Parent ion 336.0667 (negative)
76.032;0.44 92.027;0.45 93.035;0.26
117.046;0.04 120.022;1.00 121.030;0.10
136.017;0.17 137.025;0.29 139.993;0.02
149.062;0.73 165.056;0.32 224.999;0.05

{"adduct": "[M-H]-", "formula": "C14H15N3O5S", "fragments": "149.062 C9H9O2-, 121.030 C7H5O2-, 93.035 C6H5O-, 92.027 C4H2N3-, 76.032 C6H4-", "rdbe": "9", "smiles": "S(=O)(=O)(Nc1noc(C2CC2)n1)c1ccc(C(=O)OCC)cc1", "instrument": "Bruker timsTOF Pro 2", "collision_energy": "60 eV", "ccs": "182.5"}
